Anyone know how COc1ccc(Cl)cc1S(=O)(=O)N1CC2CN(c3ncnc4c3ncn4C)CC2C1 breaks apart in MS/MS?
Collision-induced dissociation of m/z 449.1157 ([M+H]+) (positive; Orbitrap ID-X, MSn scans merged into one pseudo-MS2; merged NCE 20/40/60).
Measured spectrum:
Medium: [94.0652 108.0556 133.0508 135.0665 147.0665 150.0775 162.0776 163.0854 164.0933 174.0776 185.0822 201.1010 214.1090 226.1090]
Tall: [148.0744 176.0931 200.0931 202.1088 203.1041 449.1159]
